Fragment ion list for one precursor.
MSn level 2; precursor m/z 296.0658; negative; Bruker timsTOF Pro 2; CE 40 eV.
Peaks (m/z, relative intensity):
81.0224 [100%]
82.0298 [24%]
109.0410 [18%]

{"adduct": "[M-H]-", "formula": "C13H10F3N3O2", "rdbe": "9", "name": "2-(6-oxo-1,6-dihydropyridazin-1-yl)-N-[4-(trifluoromethyl)phenyl]acetamide", "smiles": "O=C(Cn1ncccc1=O)Nc1ccc(C(F)(F)F)cc1"}
